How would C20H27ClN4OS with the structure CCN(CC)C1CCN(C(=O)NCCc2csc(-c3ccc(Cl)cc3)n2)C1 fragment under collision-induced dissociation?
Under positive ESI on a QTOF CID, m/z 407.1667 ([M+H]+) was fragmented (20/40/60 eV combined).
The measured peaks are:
70.0654 4 C4H8N+
72.0809 3 C4H10N+
74.0965 4 C4H12N+
85.0108 4
86.0965 4 C5H12N+
98.0969 2 C6H12N+
114.1282 2 C7H16N+
115.1235 22 C6H15N2+
126.1285 3 C8H16N+
141.1030 9 C7H13N2O+
143.1550 100 C8H19N2+
169.1346 5 C9H17N2O+
222.0145 19 C11H9ClNS+
265.0203 21 C12H10ClN2OS+
407.1674 5 C20H28ClN4OS+
CCS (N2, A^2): 191.7
